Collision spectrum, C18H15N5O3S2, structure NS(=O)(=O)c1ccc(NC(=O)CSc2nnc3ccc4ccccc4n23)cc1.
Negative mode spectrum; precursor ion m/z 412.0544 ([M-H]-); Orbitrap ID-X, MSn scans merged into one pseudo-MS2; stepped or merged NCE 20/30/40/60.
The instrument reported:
[
412.0538 = 0.28
338.0712 = 0.35
200.0284 = 0.50
197.0024 = 0.12
187.9842 = 0.26
168.0564 = 1.00
109.0117 = 0.11
108.0040 = 0.09
]
